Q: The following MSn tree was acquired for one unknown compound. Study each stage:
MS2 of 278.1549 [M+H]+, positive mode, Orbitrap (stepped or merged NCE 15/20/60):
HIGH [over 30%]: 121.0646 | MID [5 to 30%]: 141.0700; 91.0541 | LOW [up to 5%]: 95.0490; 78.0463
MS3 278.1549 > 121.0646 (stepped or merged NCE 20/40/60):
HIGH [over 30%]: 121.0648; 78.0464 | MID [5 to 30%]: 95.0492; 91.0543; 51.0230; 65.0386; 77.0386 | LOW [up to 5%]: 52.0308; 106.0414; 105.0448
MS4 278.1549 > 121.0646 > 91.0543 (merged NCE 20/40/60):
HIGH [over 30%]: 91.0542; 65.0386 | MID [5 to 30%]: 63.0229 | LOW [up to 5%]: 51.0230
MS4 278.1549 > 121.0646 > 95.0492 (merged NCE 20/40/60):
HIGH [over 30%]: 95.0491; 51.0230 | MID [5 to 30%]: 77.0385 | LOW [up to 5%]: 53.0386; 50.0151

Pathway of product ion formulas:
C19H20NO+ -(C11H11N)-> C8H9O+ -(CH2O)-> C7H7+
C19H20NO+ -(C11H11N)-> C8H9O+ -(C2H2)-> C6H7O+
{"formula": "C19H19NO", "smiles": "COc1ccc(CNCc2cccc3ccccc23)cc1", "name": "N-(4-Methoxybenzyl)-1-(naphthalen-1-yl)methanamine"}
